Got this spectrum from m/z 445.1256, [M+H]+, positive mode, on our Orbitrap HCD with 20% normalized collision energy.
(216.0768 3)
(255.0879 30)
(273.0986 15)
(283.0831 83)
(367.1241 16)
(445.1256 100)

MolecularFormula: C22H16N6O5
Major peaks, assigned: 255.0879 C13H11N4O2+
RDBE: 18
Translate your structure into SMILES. COc1ccc(-n2ncc3c(=O)n(Cc4nc(-c5ccc6c(c5)OCO6)no4)cnc32)cc1
